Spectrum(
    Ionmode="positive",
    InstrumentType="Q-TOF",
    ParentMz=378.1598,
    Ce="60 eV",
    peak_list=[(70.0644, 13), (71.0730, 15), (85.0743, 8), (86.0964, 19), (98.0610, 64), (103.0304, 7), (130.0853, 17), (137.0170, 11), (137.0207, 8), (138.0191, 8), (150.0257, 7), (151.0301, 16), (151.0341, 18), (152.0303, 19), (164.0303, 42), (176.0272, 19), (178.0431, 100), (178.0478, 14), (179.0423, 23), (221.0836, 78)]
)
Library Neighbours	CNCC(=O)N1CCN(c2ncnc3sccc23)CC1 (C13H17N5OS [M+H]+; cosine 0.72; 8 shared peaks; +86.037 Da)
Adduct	[M+H]+
Candidate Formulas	C17H23N5O3S (+1.0 ppm), C18H16FN9 (+3.3 ppm), C18H24N3O4P (+5.5 ppm); 93 CHNOPSFCl formulas within 10 ppm
Formula	C17H23N5O3S
Fragments	178.0431 C8H8N3S+, 176.0272 C8H6N3S+, 164.0303 C7H6N3S+, 98.0610 C5H8NO+, 86.0964 C5H12N+
Name	methyl N-[(2S)-3-methyl-1-oxo-1-(4-{[1,3]thiazolo[5,4-b]pyridin-2-yl}piperazin-1-yl)butan-2-yl]carbamate
Smiles	COC(=O)NC(C(=O)N1CCN(c2nc3cccnc3s2)CC1)C(C)C
